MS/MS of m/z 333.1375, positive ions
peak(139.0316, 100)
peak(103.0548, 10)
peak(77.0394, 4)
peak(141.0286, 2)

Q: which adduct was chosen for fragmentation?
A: [M+H]+
Q: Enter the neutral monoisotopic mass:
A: 332.1292
Q: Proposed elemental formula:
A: C18H21ClN2O2
Q: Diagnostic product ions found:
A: 77.0394 = phenyl
Q: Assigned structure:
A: C(NCc1ccnc(OC2CCOC2)c1)c1ccc(C)c(Cl)c1
Q: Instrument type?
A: Bruker timsTOF Pro 2
Q: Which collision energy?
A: 40 eV
Q: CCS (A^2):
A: 192.0
